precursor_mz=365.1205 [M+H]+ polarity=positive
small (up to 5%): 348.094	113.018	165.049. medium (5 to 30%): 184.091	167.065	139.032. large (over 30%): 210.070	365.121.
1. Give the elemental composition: C17H21ClN4OS
2. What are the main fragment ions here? 348.094 C17H19ClN3OS+; 210.070 C9H12N3OS+; 139.032 C6H7N2S+
3. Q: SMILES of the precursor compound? Cc1cc(CNC(=O)NC2CCN(c3nccs3)CC2)ccc1Cl
4. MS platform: Bruker timsTOF Pro 2
5. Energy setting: 20 eV
6. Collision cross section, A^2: 180.0
